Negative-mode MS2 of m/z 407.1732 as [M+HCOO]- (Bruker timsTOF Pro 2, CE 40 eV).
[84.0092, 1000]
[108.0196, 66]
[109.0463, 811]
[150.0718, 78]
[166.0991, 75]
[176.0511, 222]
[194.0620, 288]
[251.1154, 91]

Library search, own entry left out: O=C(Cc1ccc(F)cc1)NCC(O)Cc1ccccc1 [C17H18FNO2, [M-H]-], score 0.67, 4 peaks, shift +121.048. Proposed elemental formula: C18H23FN4O3. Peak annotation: 251.1154 C11H15N4O3-; 194.0620 C10H9FNO2-; 150.0718 C9H9FN-; 109.0463 C7H6F-; 84.0092 C3H2NO2-. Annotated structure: O=C(NCC(O)Cc1cccc(F)c1)Nc1cnn(CC2CCCO2)c1.
